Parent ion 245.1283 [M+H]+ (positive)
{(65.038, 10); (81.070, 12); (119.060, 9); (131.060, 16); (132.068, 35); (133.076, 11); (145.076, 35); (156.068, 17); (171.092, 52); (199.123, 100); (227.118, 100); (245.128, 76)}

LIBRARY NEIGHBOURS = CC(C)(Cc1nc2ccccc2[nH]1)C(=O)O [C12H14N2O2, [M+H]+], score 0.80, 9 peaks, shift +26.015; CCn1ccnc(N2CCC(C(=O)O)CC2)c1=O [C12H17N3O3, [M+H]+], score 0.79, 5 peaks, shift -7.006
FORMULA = C14H16N2O2
FRAGMENTS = 227.118 C14H15N2O+; 199.123 C13H15N2+; 171.092 C11H11N2+
RDBE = 8
SMILES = O=C(O)C1CCCCC1c1nc2ccccc2[nH]1
INSTRUMENT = Orbitrap ID-X, MSn scans merged into one pseudo-MS2
COLLISION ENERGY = NCE 20/30/40/60 merged
